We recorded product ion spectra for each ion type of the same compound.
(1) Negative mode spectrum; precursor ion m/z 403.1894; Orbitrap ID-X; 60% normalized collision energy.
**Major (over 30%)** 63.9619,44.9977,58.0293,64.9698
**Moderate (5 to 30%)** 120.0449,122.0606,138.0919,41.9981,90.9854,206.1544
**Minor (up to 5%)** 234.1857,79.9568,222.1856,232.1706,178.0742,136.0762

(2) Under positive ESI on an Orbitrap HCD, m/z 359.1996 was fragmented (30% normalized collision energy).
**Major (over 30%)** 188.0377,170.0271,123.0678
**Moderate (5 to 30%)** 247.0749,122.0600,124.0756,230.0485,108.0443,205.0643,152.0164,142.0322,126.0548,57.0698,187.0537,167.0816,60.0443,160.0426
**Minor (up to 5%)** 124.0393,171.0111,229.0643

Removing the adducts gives 358.1912 from 403.1894 as [M+HCOO]-; 358.1923 from 359.1996 as [M+H]+.
Question: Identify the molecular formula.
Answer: C17H30N2O4S
Question: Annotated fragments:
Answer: from the [M+HCOO]- precursor, 122.0606 C7H8NO-, 120.0449 C7H6NO-, 64.9698 HO2S-, 63.9619 O2S-, 58.0293 C2H4NO-
Question: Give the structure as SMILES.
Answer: CC(=O)N1CC2(C1)C(C(=O)NC(C)(C)CC(C)(C)C)CCS2(=O)=O
Question: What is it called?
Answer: 2-acetyl-5,5-dioxo-N-(2,4,4-trimethylpentan-2-yl)-5lambda6-thia-2-azaspiro[3.4]octane-8-carboxamide
